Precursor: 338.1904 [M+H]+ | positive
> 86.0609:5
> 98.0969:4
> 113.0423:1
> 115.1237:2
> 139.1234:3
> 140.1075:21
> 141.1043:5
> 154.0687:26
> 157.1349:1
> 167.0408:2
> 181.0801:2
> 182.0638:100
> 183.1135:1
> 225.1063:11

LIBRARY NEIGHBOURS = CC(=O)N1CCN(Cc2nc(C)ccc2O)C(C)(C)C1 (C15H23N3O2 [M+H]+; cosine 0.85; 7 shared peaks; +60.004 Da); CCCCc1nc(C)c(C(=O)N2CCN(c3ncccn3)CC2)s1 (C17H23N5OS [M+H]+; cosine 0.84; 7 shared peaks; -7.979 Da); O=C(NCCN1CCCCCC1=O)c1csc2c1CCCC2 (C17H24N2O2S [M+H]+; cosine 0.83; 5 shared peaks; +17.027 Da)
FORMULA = C17H27N3O2S
PRECURSOR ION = C17H28N3O2S+
FRAGMENTS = 225.1063 C11H17N2OS+, 182.0638 C9H12NOS+, 154.0687 C8H12NS+, 141.1043 C7H13N2O+, 140.1075 C8H14NO+
RDBE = 6
GROUPS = amide; piperazine; thiazole
SMILES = CC(=O)N1CCN(C(=O)Cc2nc(C(C)C)c(C)s2)C(C)(C)C1
INSTRUMENT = Bruker timsTOF Pro 2
COLLISION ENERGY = 40 eV
CCS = 186.0
